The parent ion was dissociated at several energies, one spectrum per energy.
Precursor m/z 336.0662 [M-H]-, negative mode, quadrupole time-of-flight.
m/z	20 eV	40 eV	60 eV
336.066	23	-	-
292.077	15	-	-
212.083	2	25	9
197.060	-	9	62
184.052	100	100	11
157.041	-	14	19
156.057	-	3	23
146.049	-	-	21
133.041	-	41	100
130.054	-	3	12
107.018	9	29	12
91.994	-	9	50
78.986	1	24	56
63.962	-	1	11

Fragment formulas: 292.077 C13H14N3O3S-, 212.083 C12H10N3O-, 184.052 C10H6N3O-, 157.041 C9H5N2O-, 156.057 C9H6N3-, 107.018 C3H7O2S-, 78.986 CH3O2S-, 63.962 O2S-. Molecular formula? C14H15N3O5S. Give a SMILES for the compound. CC(C(=O)Nc1cccc(-n2ccc(C(=O)O)n2)c1)S(C)(=O)=O.
